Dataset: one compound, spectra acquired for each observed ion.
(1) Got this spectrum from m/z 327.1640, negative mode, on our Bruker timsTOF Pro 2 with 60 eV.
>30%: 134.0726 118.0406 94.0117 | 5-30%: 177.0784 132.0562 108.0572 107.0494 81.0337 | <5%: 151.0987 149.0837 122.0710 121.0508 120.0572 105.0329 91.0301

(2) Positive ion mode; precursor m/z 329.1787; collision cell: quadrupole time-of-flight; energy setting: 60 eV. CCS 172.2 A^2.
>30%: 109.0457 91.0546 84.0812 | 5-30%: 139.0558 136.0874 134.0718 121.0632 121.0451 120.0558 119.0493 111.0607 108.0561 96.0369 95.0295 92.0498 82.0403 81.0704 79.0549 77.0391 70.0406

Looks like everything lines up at 328.1713 from 327.1640 as [M-H]-, 328.1714 from 329.1787 as [M+H]+ neutral.
Question: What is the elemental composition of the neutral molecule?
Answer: C15H22F2N4O2
Question: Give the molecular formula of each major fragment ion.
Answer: from the [M-H]- precursor, 134.0726 C7H8N3-, 118.0406 C6H4N3-, 107.0494 C7H7O-, 94.0117 C2H2F2NO-, 81.0337 C5H5O-
Question: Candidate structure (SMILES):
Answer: O=C(N1CCCCC1c1nc[nH]n1)C(F)(F)C1(O)CCCCC1
